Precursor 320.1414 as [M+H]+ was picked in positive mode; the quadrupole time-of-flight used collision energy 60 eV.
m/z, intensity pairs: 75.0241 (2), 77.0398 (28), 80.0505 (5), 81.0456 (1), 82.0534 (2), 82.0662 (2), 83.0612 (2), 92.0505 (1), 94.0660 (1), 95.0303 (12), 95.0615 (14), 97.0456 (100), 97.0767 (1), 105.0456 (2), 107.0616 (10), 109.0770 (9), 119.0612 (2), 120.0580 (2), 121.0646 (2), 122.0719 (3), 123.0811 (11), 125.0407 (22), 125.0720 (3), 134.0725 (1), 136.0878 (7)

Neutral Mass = 319.1332
Precursor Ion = C16H19FN3O3+
Fragments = 125.0407 C7H6FO+, 97.0456 C6H6F+, 95.0303 C6H4F+
Formula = C16H18FN3O3
Rdbe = 9
Groups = carboxylic acid, tertiary amine, benzene ring, morpholine, pyrazole, aryl fluoride
Smiles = Cn1cc(C2CN(C(C(=O)O)c3ccc(F)cc3)CCO2)cn1
